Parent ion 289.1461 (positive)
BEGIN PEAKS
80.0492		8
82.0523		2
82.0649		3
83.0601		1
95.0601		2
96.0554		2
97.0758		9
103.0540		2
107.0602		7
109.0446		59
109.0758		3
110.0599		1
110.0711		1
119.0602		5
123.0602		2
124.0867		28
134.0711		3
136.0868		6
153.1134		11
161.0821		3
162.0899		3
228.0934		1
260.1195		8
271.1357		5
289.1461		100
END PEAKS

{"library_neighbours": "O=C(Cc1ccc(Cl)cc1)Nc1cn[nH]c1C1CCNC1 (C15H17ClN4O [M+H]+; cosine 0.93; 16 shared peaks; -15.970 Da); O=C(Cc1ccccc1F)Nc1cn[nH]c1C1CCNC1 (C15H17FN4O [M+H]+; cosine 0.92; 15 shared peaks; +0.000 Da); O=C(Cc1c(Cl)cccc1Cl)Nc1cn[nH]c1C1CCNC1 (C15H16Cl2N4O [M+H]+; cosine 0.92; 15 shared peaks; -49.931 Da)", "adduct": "[M+H]+", "candidate_formulas": "C7H19ClF2N8 (-0.4 ppm), C15H17FN4O (+0.6 ppm), C12H18F2N4O2 (-3.3 ppm); 9 CHNOPSFCl formulas within 5 ppm", "formula": "C15H17FN4O", "fragments": "153.1134 C7H13N4+; 124.0867 C6H10N3+; 109.0446 C7H6F+", "diagnostic_ions": "109.0446 = fluorobenzyl", "smiles": "C(=O)(Cc1cccc(F)c1)Nc1cn[nH]c1C1CCNC1", "instrument": "Orbitrap ID-X", "collision_energy": "stepped or merged NCE 20/45/60"}
